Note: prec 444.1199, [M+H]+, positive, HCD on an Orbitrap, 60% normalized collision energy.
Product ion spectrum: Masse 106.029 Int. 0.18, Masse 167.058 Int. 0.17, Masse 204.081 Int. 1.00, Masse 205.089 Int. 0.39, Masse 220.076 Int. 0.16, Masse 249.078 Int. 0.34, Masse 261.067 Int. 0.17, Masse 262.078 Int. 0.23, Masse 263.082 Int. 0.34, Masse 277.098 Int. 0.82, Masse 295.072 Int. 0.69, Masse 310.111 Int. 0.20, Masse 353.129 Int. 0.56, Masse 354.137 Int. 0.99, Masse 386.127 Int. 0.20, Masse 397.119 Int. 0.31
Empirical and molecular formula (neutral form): C24H17N3O6. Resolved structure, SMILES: c1(C=Cc2nc3ccc(OC)cc3c(=O)n2-c2ccc(C(=O)O)cc2)cccc([N+](=O)[O-])c1. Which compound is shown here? QNZ46.
